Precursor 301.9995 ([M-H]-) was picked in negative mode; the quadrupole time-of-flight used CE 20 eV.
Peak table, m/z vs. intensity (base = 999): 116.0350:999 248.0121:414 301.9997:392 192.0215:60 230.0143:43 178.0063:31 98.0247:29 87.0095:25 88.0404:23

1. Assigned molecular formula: C12H11Cl2NO4
2. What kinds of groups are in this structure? carboxylic acid, amide, alcohol, benzene ring, aryl chloride
3. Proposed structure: O=C(Cc1c(Cl)cccc1Cl)N1CC(O)(C(=O)O)C1
